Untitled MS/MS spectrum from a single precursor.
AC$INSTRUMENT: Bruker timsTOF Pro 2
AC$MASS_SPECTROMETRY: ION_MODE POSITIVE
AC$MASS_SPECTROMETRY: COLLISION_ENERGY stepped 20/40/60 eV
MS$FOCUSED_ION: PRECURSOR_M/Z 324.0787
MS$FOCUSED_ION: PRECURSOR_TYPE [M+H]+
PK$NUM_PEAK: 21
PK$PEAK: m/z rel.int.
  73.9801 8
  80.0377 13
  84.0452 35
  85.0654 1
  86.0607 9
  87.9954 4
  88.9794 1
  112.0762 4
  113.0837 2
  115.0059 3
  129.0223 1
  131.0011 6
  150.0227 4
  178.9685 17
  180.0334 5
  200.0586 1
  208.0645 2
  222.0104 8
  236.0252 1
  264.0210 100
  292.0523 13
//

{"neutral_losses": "CH4O (methanol) to 292.0523", "formula": "C11H18ClN3O4S", "groups": "methoxy, sulfonamide, morpholine, pyrazole, aryl chloride", "name": "4-[(4-chloro-1-methyl-1H-pyrazol-5-yl)sulfonyl]-3-(2-methoxyethyl)morpholine", "smiles": "COCCC1COCCN1S(=O)(=O)c1c(Cl)cnn1C"}
